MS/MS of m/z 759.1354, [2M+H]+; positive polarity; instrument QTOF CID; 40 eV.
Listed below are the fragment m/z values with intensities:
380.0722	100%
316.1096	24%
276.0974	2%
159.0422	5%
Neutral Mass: 379.0636
Precursor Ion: C28H33F6N6O4S4+
Formula: C14H16F3N3O2S2
Rdbe: 7
Groups: sulfonamide; benzene ring; trifluoromethyl
Smiles: CC(C)(C)c1nnc(NS(=O)(=O)Cc2ccccc2C(F)(F)F)s1
Name: N-(5-tert-butyl-1,3,4-thiadiazol-2-yl)-1-[2-(trifluoromethyl)phenyl]methanesulfonamide
